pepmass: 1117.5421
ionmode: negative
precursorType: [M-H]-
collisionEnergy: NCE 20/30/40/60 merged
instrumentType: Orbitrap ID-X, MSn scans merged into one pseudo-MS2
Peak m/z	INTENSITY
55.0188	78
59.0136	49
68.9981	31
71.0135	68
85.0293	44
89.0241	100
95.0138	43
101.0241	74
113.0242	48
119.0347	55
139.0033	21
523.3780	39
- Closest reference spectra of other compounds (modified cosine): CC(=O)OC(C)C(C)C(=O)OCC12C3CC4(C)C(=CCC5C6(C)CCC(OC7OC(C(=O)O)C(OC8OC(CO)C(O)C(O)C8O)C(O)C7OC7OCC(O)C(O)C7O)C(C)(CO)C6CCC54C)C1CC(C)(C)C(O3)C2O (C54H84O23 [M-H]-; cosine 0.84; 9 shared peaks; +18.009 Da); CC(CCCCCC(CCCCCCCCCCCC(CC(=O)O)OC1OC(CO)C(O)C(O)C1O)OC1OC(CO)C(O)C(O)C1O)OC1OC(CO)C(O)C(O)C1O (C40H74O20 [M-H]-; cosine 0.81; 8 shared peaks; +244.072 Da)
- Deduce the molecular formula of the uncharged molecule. C54H86O24
- Classification: Prenol lipids / Terpene glycosides
- Natural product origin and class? Terpenoids / Triterpenoids / Oleanane triterpenoids
- Top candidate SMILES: CC1(C)CCC2(C(=O)OC3OC(CO)C(O)C(O)C3O)CCC3(C)C(=CCC4C5(C)CCC(OC6OC(C(=O)O)C(OC7OC(CO)C(O)C(O)C7O)C(O)C6OC6OC(CO)C(O)C(O)C6O)C(C)(C)C5CCC43C)C2C1
- Organism(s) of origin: Polyscias fruticosa
